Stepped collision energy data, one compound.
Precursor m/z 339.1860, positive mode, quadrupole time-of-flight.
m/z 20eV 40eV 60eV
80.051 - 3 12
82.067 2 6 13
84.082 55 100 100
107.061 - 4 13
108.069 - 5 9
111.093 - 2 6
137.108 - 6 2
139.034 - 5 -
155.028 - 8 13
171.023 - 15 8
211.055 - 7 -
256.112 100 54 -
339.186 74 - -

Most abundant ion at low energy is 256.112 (C11H18N3O2S+); at high energy it is 84.082 (C5H10N+).
ADDUCT: [M+H]+
FORMULA: C16H26N4O2S
SMILES: CCn1nc(C2CC2)cc1S(=O)(=O)N(C1CCNCC1)C1CC1
